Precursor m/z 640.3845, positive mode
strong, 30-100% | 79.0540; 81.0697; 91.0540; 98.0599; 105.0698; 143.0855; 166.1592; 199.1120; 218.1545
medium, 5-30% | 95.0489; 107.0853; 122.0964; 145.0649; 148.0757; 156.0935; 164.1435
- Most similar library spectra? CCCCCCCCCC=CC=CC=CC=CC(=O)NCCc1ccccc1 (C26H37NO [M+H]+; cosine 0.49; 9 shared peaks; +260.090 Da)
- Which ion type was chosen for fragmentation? [M+H]+
- Mass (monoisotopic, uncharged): 639.3771
- Which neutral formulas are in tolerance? C37H53NO8 (+0.2 ppm), C32H56F3NO6S (-1.3 ppm), C31H54F4N3O4P (-2.5 ppm); 148 CHNOPSFCl formulas within 5 ppm
- Elemental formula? C37H53NO8
- Peak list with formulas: 218.1545 C14H20NO+, 166.1592 C11H20N+, 143.0855 C11H11+, 105.0698 C8H9+, 98.0599 C5H8NO+, 91.0540 C7H7+, 81.0697 C6H9+, 79.0540 C6H7+
- Class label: Phenylpropanoids and polyketides > Macrolides and analogues > Milbemycins
- Predicted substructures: lactone; alcohol
- Name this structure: Moxidectin
- Structure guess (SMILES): CON=C1CC2(CC3CC(CC=C(C)CC(C)C=CC=C4COC5C(O)C(C)=CC(C(=O)O3)C45O)O2)OC(C(C)=CC(C)C)C1C
- Instrument: Orbitrap ID-X
- Which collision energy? NCE 15/20/60 merged
